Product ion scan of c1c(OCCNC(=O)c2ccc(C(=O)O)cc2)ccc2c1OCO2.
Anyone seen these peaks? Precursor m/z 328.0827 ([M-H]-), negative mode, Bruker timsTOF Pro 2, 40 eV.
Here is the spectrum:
m=91.0187 i=4, m=93.0338 i=20, m=95.0126 i=3, m=107.0139 i=7, m=108.0210 i=75, m=109.0288 i=65, m=123.0094 i=6, m=135.0088 i=39, m=136.0168 i=36, m=137.0247 i=100, m=146.0612 i=38, m=197.0627 i=2
Collision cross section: 188.1
